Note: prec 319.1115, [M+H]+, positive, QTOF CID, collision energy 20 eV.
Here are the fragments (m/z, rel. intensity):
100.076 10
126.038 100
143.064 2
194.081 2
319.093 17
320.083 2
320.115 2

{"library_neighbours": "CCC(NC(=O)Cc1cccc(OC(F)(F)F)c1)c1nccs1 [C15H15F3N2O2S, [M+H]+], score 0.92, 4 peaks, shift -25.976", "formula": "C16H18N2O3S", "fragments": "126.038 C6H8NS+; 100.076 C5H10NO+", "smiles": "CC(C)(NC(=O)CCc1ccc(C(=O)O)cc1)c1nccs1", "name": "4-(2-{[2-(1,3-thiazol-2-yl)propan-2-yl]carbamoyl}ethyl)benzoic acid"}
